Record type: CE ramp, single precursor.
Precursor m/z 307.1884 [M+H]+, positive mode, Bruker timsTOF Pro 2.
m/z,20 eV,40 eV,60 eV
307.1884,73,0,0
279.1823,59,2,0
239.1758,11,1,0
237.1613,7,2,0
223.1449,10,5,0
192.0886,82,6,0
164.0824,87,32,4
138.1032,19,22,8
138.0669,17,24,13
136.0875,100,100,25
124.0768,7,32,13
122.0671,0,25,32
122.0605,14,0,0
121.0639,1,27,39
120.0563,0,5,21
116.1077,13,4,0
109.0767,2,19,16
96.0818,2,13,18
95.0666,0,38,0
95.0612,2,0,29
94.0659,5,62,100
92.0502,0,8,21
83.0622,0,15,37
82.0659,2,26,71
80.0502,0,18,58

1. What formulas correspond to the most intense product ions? 239.1758 C13H23N2O2+, 223.1449 C12H19N2O2+, 192.0886 C8H10N5O+, 124.0768 C7H10NO+, 122.0605 C7H8NO+, 121.0639 C8H9O+, 120.0563 C6H6N3+, 116.1077 C6H14NO+
2. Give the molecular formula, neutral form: C14H22N6O2
3. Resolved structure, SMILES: CC1=C(C(=O)NCC2CCCOC2)C(C)n2nnnc2N1C
4. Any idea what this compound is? 4,5,7-trimethyl-N-[(oxan-3-yl)methyl]-4H,7H-[1,2,3,4]tetrazolo[1,5-a]pyrimidine-6-carboxamide
